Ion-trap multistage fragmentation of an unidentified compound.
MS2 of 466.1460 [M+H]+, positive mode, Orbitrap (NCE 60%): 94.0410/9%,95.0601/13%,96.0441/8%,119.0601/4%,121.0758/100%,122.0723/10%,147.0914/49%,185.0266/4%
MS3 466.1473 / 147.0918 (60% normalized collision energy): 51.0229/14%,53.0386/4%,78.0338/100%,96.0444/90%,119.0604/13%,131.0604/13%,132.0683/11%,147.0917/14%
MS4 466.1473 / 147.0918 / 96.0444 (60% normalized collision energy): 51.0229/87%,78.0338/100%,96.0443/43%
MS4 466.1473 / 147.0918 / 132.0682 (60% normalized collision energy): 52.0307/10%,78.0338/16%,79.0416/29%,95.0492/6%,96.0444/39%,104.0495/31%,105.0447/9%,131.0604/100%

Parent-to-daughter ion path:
C21H28N3O5S2+, minus C12H17NO5S2 gives C9H11N2+, minus CH3 gives C8H8N2+
- Which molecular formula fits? C21H27N3O5S2
- Can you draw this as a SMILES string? CCOc1ccc(S(=O)(=O)C2CS(=O)(=O)CC2N2CCN(c3ccccn3)CC2)cc1
